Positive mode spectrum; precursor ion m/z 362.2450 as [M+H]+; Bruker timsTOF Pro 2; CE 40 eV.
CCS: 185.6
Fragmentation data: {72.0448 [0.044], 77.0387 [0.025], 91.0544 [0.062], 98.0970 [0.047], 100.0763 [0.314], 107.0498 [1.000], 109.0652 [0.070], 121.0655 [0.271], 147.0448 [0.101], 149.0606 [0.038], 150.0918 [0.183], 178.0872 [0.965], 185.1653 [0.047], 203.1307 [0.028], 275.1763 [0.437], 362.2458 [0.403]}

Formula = C20H31N3O3
Smiles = CNC(=O)COc1ccccc1CN1CCCC(CN2CCOCC2)C1
